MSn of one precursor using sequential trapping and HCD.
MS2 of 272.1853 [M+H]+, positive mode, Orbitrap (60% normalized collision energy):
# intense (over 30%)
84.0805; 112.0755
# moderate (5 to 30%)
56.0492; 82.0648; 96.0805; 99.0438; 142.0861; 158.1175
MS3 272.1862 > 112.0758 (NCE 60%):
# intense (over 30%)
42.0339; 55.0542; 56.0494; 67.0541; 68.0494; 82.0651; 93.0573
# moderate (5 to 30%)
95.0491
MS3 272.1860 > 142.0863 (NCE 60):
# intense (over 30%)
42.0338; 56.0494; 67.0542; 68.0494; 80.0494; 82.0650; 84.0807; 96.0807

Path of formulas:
C14H26NO4+ -(C8H16O3)-> C6H10NO+
C14H26NO4+ -(C7H14O2)-> C7H12NO2+
What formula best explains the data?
C14H25NO4
Best-matching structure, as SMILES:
CCOC(=O)C1CCN(C(=O)COC(C)CC)CC1
